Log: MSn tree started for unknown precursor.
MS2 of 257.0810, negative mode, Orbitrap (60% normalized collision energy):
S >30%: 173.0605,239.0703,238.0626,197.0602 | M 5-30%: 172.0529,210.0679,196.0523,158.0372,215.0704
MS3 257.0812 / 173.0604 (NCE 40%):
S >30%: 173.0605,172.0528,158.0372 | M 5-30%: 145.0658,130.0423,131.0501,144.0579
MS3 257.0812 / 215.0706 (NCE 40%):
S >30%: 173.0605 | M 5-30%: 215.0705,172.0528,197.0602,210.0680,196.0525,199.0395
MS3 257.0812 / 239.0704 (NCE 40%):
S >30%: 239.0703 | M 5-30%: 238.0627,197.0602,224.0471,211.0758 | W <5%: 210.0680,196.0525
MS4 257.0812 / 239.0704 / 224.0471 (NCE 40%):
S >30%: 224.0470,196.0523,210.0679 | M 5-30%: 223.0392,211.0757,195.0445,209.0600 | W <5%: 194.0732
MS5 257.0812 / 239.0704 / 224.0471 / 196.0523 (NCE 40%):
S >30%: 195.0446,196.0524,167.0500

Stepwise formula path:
C15H13O4-, minus C4H4O2 gives C11H9O2-
C15H13O4-, minus C2H2O gives C13H11O3-
C15H13O4-, minus H2O gives C15H11O3-, minus CH3 gives C14H8O3-, minus CO gives C13H8O2-
ADDUCT: [M-H]-
FORMULA: C15H14O4
SMILES: C1c2c(C(C)=O)c(O)cc3cccc(c23)OC1(C)O
NAME: Beijinchrome D
